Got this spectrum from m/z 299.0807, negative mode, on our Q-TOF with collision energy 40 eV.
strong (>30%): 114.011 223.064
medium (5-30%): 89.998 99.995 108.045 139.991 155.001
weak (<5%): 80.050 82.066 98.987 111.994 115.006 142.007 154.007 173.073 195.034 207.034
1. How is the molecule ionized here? [M-H]-
2. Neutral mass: 300.0877
3. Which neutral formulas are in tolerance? C13H17ClN2O4 (+1.0 ppm), C12H9FN8O (-1.2 ppm), C9H18F2N4OS2 (-3.4 ppm), C10H16F3N2O3P (+9.7 ppm); 49 CHNOPSFCl formulas within 10 ppm
4. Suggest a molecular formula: C13H17ClN2O4
5. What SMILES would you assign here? COCC1(C(=O)O)CCCN1C(=O)c1cc(Cl)cn1C
6. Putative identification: 1-(4-chloro-1-methyl-1H-pyrrole-2-carbonyl)-2-(methoxymethyl)pyrrolidine-2-carboxylic acid
